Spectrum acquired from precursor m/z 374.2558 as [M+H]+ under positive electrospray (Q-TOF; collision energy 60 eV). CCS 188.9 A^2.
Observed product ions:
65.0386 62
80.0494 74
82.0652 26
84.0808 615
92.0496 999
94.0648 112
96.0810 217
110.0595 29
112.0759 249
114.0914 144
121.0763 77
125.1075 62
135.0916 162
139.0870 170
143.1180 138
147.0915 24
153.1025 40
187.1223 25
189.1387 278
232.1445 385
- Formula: C20H31N5O2
- What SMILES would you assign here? CNC(=O)C1CCCN(C(=O)NCC2CCN(Cc3ccncc3)CC2)C1
